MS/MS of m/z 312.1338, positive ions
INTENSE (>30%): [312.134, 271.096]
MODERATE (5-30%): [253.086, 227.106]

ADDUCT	[M+H]+
NEUTRAL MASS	311.1261
CANDIDATE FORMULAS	C15H19F2N3S (-0.8 ppm), C13H21F3NO2P (+1.0 ppm), C12H18ClN7O (+1.2 ppm); 19 CHNOPSFCl formulas within 5 ppm
FORMULA	C12H18ClN7O
FRAGMENTS	253.086 C11H14ClN4O+; 227.106 C10H16ClN4+
NAME	n,n-hexamethyleneamiloride
SMILES	NC(N)=NC(=O)c1nc(Cl)c(N2CCCCCC2)nc1N
INSTRUMENT	Orbitrap ID-X
COLLISION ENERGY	NCE 20
